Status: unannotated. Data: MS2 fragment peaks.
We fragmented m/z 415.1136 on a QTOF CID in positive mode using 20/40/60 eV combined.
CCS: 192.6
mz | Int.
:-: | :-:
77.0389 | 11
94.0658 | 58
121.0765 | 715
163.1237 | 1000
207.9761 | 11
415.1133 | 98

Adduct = [M+H]+
Formula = C20H23BrN4O
Smiles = CC(C)n1cc2c(n1)C(NC(=O)Cc1c[nH]c3cc(Br)ccc13)CCC2
Name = 2-(6-bromo-1H-indol-3-yl)-N-[2-(propan-2-yl)-4,5,6,7-tetrahydro-2H-indazol-7-yl]acetamide
